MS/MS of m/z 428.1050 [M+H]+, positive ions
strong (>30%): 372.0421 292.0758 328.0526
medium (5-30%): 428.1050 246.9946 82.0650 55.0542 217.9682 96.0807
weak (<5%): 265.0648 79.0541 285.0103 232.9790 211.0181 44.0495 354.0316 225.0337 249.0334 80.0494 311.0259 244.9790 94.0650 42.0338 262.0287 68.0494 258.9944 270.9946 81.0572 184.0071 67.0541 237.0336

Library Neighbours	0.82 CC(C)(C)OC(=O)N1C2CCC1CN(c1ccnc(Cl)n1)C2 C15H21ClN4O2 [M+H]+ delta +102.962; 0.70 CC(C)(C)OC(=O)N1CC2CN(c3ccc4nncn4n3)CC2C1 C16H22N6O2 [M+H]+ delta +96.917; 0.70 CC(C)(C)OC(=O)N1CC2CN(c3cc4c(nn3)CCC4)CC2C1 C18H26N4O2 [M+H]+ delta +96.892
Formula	C18H20Cl2FN5O2
Fragments	372.0421 C14H13Cl2FN5O2+, 328.0526 C13H13Cl2FN5+, 292.0758 C13H12ClFN5+, 82.0650 C5H8N+, 55.0542 C4H7+
Rdbe	10
Groups	carbamate; pyridine; piperazine; pyrrolidine; pyrimidine; aryl fluoride; aryl chloride
Smiles	CC(C)(C)OC(=O)N1C2CCC1CN(c1nc(Cl)nc3c(F)c(Cl)ncc13)C2
Name	TERT-BUTYL 3-(2,7-DICHLORO-8-FLUOROPYRIDO[4,3-D]PYRIMIDIN-4-YL)-3,8-DIAZABICYCLO[3.2.1]OCTANE-8-CARBOXYLATE
Instrument	Orbitrap ID-X, MSn scans merged into one pseudo-MS2
Collision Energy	merged NCE 20/30/40/60
